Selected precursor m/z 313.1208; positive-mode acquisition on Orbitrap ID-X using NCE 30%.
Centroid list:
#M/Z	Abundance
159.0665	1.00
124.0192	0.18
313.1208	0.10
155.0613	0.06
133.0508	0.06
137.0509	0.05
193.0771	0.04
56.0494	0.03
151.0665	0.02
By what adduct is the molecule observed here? [M+H]+
Empirical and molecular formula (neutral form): C15H13FN6O
Inferred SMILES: CN(C(=O)c1ccncc1F)C1CN(c2nccnc2C#N)C1
Name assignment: N-[1-(3-Cyanopyrazin-2-yl)azetidin-3-yl]-3-fluoro-N-methylpyridine-4-carboxamide
